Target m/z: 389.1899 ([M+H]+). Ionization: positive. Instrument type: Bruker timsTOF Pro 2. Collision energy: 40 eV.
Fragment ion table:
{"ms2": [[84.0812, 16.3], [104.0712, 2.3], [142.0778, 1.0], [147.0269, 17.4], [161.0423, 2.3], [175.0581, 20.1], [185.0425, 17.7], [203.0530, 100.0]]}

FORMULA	C21H28N2O3S
SMILES	CCN(CC(=O)O)C1CCN(C(=O)CCCc2csc3ccccc23)CC1
NAME	2-({1-[4-(1-benzothiophen-3-yl)butanoyl]piperidin-4-yl}(ethyl)amino)acetic acid
